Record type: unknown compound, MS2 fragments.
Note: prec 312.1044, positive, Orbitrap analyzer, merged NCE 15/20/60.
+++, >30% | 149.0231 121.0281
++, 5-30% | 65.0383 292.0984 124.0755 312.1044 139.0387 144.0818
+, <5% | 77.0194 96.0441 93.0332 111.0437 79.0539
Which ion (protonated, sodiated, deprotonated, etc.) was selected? [M+H]+. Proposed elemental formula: C15H15F2NO4. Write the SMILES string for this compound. O=C(O)c1cccc(C(=O)NCC23OCCCC2C3(F)F)c1.
